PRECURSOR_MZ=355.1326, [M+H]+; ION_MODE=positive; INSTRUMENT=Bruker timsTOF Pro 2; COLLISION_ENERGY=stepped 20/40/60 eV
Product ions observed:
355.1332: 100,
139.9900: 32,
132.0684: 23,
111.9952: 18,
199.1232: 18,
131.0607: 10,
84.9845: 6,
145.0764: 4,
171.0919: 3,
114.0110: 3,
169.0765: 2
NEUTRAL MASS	354.1247
PRECURSOR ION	C19H20ClN4O+
FRAGMENTS	199.1232 C13H15N2+; 139.9900 C6H3ClNO+; 132.0684 C8H8N2+; 131.0607 C8H7N2+; 111.9952 C5H3ClN+
FORMULA	C19H19ClN4O
RDBE	12
GROUPS	amide, benzene ring, pyridine, piperidine, imidazole, aryl chloride
NAME	2-{[1-(3-chloropyridine-4-carbonyl)piperidin-4-yl]methyl}-1H-1,3-benzodiazole
SMILES	O=C(c1ccncc1Cl)N1CCC(Cc2nc3ccccc3[nH]2)CC1
